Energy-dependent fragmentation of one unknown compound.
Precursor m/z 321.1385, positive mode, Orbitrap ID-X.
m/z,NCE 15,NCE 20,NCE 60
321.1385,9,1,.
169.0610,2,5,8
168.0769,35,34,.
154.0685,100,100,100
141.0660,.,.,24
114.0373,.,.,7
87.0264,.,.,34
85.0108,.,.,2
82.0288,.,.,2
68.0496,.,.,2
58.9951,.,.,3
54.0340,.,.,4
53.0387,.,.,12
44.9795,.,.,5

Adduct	[M+H]+
Fragments	168.0769 C7H10N3O2+, 154.0685 C8H12NS+
Formula	C15H20N4O2S
Smiles	Cc1nc(C(=O)NC(C)(C)c2nc(C)c(C)s2)c(=O)[nH]c1C
